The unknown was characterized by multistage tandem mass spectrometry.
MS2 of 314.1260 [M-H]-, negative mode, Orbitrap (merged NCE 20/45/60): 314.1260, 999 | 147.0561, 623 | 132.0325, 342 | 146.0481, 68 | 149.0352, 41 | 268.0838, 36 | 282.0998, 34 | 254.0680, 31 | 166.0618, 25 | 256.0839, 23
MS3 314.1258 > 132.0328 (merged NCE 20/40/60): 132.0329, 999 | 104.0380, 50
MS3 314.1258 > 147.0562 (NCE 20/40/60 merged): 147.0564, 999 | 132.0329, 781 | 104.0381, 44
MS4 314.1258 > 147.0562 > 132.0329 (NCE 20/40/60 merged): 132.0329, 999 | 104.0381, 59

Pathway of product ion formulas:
C15H16N5O3- -(C8H12N3O2)-> C7H4N2O-
C15H16N5O3- -(C7H9N3O2)-> C8H7N2O- -(CH3)-> C7H4N2O-
Q: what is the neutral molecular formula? C15H17N5O3
Assigned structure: COCCn1ccc(NC(=O)c2ccc3c(c2)[nH]c(=O)n3C)n1
